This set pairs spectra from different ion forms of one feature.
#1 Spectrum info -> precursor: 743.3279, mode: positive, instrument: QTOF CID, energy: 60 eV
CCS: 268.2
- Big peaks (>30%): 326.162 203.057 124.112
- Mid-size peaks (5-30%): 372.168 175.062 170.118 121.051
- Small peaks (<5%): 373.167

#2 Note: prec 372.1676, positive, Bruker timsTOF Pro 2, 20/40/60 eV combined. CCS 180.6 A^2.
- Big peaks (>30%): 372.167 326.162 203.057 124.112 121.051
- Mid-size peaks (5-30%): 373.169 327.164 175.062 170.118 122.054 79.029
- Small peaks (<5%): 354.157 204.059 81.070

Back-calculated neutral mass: 371.1603 from 743.3279 as [2M+H]+; 371.1603 from 372.1676 as [M+H]+.
Elemental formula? C18H21N5O4. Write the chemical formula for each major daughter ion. from the [M+H]+ precursor, 326.162 C17H20N5O2+; 203.057 C9H7N4O2+; 175.062 C8H7N4O+; 124.112 C8H14N+; 121.051 C5H5N4+. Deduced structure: C12CCCCC1N(C(=O)CCc1nc(-c3ncccn3)no1)C(C(=O)O)C2.
